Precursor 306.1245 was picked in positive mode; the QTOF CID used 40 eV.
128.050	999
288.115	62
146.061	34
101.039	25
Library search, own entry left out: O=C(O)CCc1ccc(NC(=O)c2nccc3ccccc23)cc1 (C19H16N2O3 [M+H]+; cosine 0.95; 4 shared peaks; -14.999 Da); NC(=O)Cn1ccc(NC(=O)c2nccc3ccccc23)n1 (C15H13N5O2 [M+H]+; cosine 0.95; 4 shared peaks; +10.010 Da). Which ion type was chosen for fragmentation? [M+H]+. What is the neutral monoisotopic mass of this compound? 305.1164. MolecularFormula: C18H15N3O2. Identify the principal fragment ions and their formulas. 288.115 C18H14N3O+, 146.061 C9H8NO+, 128.050 C9H6N+. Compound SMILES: NC(=O)Cc1ccc(NC(=O)c2nccc3ccccc23)cc1.
